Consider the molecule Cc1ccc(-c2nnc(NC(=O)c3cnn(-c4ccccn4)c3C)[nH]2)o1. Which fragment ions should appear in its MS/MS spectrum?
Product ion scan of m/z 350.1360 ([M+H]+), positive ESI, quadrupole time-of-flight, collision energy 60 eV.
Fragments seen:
186.067	716 = C10H8N3O+
158.072	51 = C9H8N3+
145.040	482
131.061	178
130.066	31
117.045	32
105.045	51
78.035	1000 = C5H4N+
